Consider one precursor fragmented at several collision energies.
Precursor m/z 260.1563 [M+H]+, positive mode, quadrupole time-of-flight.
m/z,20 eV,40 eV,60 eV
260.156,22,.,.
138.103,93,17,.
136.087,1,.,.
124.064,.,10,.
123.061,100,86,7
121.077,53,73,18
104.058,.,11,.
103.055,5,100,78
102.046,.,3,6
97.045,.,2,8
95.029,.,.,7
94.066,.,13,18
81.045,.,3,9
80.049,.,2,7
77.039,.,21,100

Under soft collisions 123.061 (C8H8F+) leads; under hard collisions 77.039 (C6H5+) leads.
FRAGMENTS	138.103 C7H12N3+, 123.061 C8H8F+, 121.077 C7H9N2+, 103.055 C8H7+, 94.066 C6H8N+, 77.039 C6H5+
FORMULA	C15H18FN3
SMILES	CC(NC1CCc2[nH]ncc2C1)c1cccc(F)c1
